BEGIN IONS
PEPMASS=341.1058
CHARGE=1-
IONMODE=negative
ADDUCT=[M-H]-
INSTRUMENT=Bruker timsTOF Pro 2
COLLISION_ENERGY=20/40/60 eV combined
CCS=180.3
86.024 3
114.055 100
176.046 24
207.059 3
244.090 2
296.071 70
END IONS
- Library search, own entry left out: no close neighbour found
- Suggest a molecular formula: C17H15FN4O3
- Give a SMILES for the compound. C1CC1n1cc(C#N)c(=O)n(CCC(=O)Nc2cccc(F)c2)c1=O
